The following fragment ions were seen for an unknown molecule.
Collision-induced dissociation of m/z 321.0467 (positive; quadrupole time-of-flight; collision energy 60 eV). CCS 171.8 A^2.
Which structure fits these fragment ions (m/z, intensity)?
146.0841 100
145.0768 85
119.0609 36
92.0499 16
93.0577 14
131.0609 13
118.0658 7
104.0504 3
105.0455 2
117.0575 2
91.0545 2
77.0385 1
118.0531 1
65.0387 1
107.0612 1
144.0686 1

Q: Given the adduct [M+H]+, what is the neutral mass? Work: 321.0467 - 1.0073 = 320.0394 Da.
Formula: C15H13ClN2O2S, +2.5 ppm, RDBE 10 (one of 96 candidates at 10 ppm).
Fragments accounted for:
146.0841 C9H10N2+, loss of C6H4ClO2S
145.0768 C9H9N2+, loss of C6H5ClO2S
131.0609 C8H7N2+, loss of C7H7ClO2S
119.0609 C7H7N2+, loss of C8H7ClO2S
Fragment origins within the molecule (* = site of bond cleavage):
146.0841 *Cc1cn2cccc(C)c2n1
145.0768 *Cc1cn2cccc(C)c2n1
131.0609 *c1cn2cccc(C)c2n1
119.0609 *c1cn2cccc(*)c2n1
Note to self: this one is Cc1cccn2cc(CS(=O)(=O)c3cccc(Cl)c3)nc12, C15H13ClN2O2S.
